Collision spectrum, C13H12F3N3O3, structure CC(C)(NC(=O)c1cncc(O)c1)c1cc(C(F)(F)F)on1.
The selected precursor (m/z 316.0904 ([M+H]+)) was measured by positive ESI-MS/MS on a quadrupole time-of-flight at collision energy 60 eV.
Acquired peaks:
68.0503[0.08] <C4H6N+> / 78.0346[0.11] / 94.0294[1.00] / 95.0370[0.53] <C5H5NO+> / 96.0449[0.84] <C5H6NO+>
121.0406[0.07] / 122.0240[0.18] <C6H4NO2+> / 122.0610[0.07] / 136.0634[0.09] <C7H8N2O+> / 138.0553[0.08] <C7H8NO2+>
139.0510[0.26] / 164.0585[0.08] <C8H8N2O2+>
